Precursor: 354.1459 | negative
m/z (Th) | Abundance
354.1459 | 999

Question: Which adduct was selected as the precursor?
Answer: [M-H]-
Question: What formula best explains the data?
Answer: C19H21N3O4
Question: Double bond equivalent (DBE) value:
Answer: 11
Question: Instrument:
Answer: Orbitrap ID-X
Question: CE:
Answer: 20% (normalized)
